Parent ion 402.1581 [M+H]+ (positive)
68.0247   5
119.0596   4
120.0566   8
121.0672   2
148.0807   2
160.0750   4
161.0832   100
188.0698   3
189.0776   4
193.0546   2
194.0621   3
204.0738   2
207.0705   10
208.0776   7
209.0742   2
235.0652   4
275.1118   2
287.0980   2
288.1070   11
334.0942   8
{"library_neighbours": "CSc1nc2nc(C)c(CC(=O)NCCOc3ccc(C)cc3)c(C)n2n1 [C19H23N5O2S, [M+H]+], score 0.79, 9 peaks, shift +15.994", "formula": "C17H22F3N5OS", "smiles": "CSc1nc2nc(C)c(CC(=O)N(CC(F)(F)F)C(C)C3CC3)c(C)n2n1", "instrument": "Bruker timsTOF Pro 2", "collision_energy": "60 eV", "ccs": "192.0"}
